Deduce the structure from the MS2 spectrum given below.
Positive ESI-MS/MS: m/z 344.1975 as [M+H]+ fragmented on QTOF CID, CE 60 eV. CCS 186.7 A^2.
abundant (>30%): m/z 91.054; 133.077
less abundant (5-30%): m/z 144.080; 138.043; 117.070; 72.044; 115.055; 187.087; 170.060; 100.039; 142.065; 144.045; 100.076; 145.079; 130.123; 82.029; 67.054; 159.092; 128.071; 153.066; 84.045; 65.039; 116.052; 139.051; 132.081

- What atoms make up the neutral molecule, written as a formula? C19H25N3O3
- Which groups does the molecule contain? amide; benzene ring
- Output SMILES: c1(-c2ccc(C)cc2)noc(CCC(=O)N(CC)CC2CCOC2)n1
- State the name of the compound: N-ethyl-3-[3-(4-methylphenyl)-1,2,4-oxadiazol-5-yl]-N-[(oxolan-3-yl)methyl]propanamide
